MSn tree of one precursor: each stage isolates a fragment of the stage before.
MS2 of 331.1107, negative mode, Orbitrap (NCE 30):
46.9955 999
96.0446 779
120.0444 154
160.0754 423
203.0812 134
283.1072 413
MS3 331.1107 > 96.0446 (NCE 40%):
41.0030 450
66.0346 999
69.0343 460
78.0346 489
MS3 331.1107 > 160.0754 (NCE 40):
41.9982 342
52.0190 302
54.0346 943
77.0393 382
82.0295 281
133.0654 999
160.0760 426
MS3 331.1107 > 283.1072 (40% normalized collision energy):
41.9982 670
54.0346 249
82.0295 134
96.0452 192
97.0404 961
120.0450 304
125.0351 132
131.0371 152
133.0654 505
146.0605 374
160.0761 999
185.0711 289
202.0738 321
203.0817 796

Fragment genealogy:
C17H19N2O3S- -(C12H13NO2S)-> C5H6NO-
C17H19N2O3S- -(CH4S)-> C16H15N2O3-
ADDUCT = [M-H]-
FORMULA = C17H20N2O3S
SMILES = c1coc(CNC(=O)C(CCSC)NC(=O)c2ccccc2)c1
